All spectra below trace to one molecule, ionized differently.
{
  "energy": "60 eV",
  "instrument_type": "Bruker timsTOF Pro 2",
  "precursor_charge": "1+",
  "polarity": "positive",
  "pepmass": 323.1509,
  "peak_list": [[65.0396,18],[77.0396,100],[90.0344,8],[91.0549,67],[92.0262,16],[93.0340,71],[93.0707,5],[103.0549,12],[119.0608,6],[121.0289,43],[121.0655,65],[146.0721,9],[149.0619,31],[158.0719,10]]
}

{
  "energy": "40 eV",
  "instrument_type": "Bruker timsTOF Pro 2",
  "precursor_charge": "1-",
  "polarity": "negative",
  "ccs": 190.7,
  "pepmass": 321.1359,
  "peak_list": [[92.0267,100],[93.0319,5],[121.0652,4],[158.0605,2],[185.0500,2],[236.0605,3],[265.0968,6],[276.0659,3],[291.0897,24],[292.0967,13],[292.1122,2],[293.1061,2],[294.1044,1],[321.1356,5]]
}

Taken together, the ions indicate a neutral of 322.1436 from 323.1509 as [M+H]+, 322.1432 from 321.1359 as [M-H]-.
Question: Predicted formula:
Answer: C18H18N4O2
Question: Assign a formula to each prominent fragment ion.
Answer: from the [M-H]- precursor, 292.0967 C16H12N4O2-; 291.0897 C16H11N4O2-; 121.0652 C8H9O-
Question: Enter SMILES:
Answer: CCOc1cccc(C(=O)Nc2cccc(-c3ncn(C)n3)c2)c1
Question: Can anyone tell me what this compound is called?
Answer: 3-ethoxy-N-[3-(1-methyl-1H-1,2,4-triazol-3-yl)phenyl]benzamide
